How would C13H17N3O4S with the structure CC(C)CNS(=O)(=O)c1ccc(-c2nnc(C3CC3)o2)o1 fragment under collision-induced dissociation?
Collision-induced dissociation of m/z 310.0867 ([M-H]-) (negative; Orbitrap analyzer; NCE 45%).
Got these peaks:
41.998 [100] 109.040 [96][C5H5N2O-] 200.038 [86][C8H10NO3S-] 64.970 [61][HO2S-] 189.054 [52] 133.040 [22][C7H5N2O-] 79.006 [16][C4HNO-] 146.048 [11][C8H6N2O-]
63.962 [11][O2S-] 65.003 [8][C4HO-] 227.049 [7]
